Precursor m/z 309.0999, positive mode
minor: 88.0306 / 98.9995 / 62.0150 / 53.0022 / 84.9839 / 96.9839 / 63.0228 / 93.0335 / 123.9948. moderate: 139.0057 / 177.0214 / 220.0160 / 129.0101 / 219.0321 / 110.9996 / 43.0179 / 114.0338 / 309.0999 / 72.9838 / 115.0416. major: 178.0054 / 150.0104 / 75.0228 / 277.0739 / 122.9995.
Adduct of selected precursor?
[M+H]+
Neutral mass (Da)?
308.0928
Which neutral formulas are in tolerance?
C15H17ClN2O3 (-0.5 ppm), C12H20O7S (-1.1 ppm), C13H13FN4O4 (+1.8 ppm), C9H18F2O9 (+2.4 ppm); 27 CHNOPSFCl formulas within 5 ppm
What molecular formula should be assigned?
C15H17ClN2O3
Output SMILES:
COCC(C)NC(=O)c1c(-c2ccccc2Cl)noc1C
MS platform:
Orbitrap ID-X, MSn scans merged into one pseudo-MS2
CE:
merged NCE 20/30/40/60
